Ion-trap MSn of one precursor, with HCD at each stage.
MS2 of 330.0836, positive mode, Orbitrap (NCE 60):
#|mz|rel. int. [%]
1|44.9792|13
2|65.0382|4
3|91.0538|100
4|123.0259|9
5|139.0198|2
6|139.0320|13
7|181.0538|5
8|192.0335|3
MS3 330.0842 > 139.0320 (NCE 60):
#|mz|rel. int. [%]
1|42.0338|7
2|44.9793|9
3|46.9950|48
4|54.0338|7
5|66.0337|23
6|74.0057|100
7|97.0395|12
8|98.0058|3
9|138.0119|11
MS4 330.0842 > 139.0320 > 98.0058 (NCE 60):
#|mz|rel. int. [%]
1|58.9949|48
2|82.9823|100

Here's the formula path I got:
C15H16N5S2+ -(C9H9N3S)-> C6H7N2S+ -(C2H3N)-> C4H4NS+
adduct: [M+H]+
formula: C15H15N5S2
smiles: CSc1nc(C)cc(-n2cnc(SCc3ccccc3)n2)n1
